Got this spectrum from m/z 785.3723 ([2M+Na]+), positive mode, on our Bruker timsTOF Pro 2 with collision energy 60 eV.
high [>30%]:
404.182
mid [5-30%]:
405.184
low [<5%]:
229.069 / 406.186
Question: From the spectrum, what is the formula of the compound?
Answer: C19H23N7O2
Question: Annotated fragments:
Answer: 404.182 C19H23N7NaO2+
